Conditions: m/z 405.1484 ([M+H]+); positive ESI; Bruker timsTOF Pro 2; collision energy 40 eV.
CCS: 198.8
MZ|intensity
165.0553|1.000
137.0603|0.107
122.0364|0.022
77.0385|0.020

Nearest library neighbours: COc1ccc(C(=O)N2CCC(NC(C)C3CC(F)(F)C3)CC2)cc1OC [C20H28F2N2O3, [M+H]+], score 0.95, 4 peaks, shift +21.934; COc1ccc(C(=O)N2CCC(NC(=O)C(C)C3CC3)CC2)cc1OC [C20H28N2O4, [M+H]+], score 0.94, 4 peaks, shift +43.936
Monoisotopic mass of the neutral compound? 404.1406
Anyone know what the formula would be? C20H24N2O5S
Ion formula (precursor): C20H25N2O5S+
Peak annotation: 165.0553 C9H9O3+, 137.0603 C8H9O2+
Annotated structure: O(C)c1cc(C(=O)N2CCN(S(=O)(=O)c3ccc(C)cc3)CC2)ccc1OC
